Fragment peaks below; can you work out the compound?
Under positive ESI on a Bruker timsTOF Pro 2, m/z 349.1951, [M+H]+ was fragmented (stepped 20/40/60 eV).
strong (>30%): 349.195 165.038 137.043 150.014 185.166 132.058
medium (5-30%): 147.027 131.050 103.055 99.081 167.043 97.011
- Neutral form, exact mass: 348.1871
- Annotate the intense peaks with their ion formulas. 165.038 C9H9OS+; 150.014 C8H6OS+; 137.043 C8H9S+
- Deduce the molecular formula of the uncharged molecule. C19H28N2O2S
- Structure, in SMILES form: Cc1ccc(C2CC2C(=O)N2CCN(CC3CCOCC3)CC2)s1
